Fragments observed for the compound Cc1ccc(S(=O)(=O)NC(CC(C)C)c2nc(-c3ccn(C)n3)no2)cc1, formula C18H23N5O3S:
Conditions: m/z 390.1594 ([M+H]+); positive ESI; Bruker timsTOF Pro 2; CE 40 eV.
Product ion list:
91.055[100]|155.017[82]|
123.067[52]|151.062[9]|
240.106[8]|192.089[5]|
184.044[4]|178.073[4]|
119.061[4]|96.056[3]
